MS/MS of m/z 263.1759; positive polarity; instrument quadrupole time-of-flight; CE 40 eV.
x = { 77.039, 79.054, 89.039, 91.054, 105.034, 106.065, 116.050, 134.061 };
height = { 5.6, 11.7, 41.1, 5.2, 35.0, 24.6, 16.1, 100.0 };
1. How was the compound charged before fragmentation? [M+H]+
2. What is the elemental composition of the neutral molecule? C15H22N2O2
3. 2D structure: COCC1CCCN(C(=O)c2ccc(CN)cc2)C1
